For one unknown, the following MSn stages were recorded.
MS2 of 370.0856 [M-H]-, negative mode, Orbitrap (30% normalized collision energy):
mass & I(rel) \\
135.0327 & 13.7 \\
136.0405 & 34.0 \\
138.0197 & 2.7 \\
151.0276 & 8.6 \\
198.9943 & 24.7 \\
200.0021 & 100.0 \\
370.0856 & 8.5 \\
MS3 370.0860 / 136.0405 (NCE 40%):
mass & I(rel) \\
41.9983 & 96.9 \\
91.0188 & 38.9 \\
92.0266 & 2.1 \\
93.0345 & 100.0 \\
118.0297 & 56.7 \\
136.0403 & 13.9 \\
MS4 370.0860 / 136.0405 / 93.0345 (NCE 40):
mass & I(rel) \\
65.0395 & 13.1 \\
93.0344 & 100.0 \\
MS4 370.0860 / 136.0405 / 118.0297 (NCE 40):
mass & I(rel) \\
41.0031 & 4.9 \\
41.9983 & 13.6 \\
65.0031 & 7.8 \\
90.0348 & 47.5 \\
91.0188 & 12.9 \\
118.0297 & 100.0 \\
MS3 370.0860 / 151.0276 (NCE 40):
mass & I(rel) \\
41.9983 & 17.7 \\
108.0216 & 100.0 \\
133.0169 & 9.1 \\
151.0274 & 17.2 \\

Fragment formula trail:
C18H16N3O4S-, minus C11H10N2O2S gives C7H6NO2-, minus CHNO gives C6H5O-
C18H16N3O4S-, minus C11H10N2O2S gives C7H6NO2-, minus H2O gives C7H4NO-
{"formula": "C18H17N3O4S", "smiles": "c12ccc(NS(=O)(=O)c3ccc(O)c(C(N)=O)c3)cc1[nH]c(C1CC1)c2", "name": "CD73-IN-1"}
